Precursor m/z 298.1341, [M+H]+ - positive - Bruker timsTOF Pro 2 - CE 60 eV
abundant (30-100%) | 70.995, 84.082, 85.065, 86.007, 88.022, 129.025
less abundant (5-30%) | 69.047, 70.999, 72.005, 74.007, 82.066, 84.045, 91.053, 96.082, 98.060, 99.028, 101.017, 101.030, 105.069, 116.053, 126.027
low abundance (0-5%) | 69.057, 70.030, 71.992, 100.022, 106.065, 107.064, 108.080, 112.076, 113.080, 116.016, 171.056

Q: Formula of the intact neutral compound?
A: C12H19N5O2S
Q: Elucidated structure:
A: CC(Sc1nnnn1C1CCOCC1)C(=O)NC1CC1
